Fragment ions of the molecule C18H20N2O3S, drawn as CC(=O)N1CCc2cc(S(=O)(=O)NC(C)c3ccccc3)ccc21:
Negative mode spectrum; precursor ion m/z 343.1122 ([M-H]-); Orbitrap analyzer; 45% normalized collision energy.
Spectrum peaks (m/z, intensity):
224.0377;100%(C10H10NO3S-) 160.0759;17%(C10H10NO-) 343.1110;15%(C18H19N2O3S-) 63.9618;13%(O2S-) 118.0656;8%(C8H8N-) 239.0482;3%(C10H11N2O3S-)
